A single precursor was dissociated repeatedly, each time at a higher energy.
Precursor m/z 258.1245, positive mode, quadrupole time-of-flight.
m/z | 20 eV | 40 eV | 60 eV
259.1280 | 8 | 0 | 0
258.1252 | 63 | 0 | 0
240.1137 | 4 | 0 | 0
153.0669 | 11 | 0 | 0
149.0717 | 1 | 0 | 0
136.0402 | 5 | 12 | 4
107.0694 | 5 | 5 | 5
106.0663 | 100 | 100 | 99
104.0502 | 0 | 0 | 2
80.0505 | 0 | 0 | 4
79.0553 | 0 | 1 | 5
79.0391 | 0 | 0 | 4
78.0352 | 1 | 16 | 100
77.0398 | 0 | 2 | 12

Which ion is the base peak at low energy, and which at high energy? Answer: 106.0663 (C7H8N+) and 78.0352 (C5H4N+), respectively.
{"adduct": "[M+H]+", "fragments": "153.0669 C7H9N2O2+, 136.0402 C7H6NO2+, 106.0663 C7H8N+, 78.0352 C5H4N+, 77.0398 C6H5+", "formula": "C14H15N3O2", "smiles": "CC(NC(=O)c1cc(C2CC2)on1)c1ccccn1"}
